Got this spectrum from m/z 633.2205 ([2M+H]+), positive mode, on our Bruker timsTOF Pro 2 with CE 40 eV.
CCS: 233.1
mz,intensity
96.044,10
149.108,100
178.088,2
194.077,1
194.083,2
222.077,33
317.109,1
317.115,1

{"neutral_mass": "316.1059", "formula": "C16H16N2O5", "smiles": "O=C(O)C1CCCN1C(=O)c1ccc(Cn2ccccc2=O)o1"}
